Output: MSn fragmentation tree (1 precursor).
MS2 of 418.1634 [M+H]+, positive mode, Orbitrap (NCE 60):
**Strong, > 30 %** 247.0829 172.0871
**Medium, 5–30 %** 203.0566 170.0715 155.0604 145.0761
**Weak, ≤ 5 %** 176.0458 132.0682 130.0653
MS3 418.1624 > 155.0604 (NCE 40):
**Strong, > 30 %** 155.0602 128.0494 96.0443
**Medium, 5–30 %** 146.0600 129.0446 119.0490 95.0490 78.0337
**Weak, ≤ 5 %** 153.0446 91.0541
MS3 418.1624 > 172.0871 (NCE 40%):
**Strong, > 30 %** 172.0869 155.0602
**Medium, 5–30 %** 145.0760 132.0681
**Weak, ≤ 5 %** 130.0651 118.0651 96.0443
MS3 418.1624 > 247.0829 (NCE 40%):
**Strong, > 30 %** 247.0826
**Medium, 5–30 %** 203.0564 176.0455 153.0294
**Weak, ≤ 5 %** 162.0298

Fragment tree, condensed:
C21H20N7O3+ -(C11H13N5O3)-> C10H7N2+
C21H20N7O3+ -(C11H10N4O3)-> C10H10N3+
C21H20N7O3+ -(C10H9N3)-> C11H11N4O3+
- What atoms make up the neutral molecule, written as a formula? C21H19N7O3
- What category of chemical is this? Bipyridines and oligopyridines
- Assigned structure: Nc1ccc(-c2cccc(C(=O)Nc3cnc4nc(N5CCOCC5)oc4c3)n2)cn1
